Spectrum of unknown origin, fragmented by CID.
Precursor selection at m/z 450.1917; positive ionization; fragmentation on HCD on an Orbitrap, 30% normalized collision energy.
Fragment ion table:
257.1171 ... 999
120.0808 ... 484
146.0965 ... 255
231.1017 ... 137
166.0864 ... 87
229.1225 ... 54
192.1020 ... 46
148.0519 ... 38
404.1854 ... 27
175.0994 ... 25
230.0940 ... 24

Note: [M+H]+ assumed; M = 450.1917 - 1.0073 = 449.1844 Da.
Tolerance 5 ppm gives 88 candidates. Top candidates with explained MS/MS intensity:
C26H27NO6 +1.3 ppm, 100%
C24H29F2NO3S +1.8 ppm, 100%
C16H25F2N7O6 +2.2 ppm, 100%
Candidate C26H27NO6 preferred (+1.3 ppm, RDBE 14); candidates such as C16H25F2N7O6 achieve the same coverage only with more heteroatom kinds.
Annotated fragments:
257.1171 C16H17O3+, loss of C10H11NO3
231.1017 C14H15O3+, loss of C12H13NO3
229.1225 C15H17O2+, loss of C11H11NO4
192.1020 C11H14NO2+, loss of C15H14O4
166.0864 C9H12NO2+, loss of C17H16O4
148.0519 C9H8O2+, loss of C17H20NO4
146.0965 C10H12N+, loss of C16H16O6
120.0808 C8H10N+, loss of C18H18O6; phenylalanine immonium
Q: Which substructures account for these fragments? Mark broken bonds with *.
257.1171 *C(C)Oc1ccc2c3c(c(=O)oc2c1C)CCCC3
231.1017 *Oc1ccc2c3c(c(=O)oc2c1C)CCCC3
192.1020 *OC(C)C(=O)NC(*)Cc1ccccc1
166.0864 *NC(Cc1ccccc1)C(=O)O
Assigned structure o1c(=O)c2c(c3ccc(OC(C)C(=O)NC(Cc4ccccc4)C(=O)O)c(C)c13)CCCC2; molecular formula C26H27NO6.
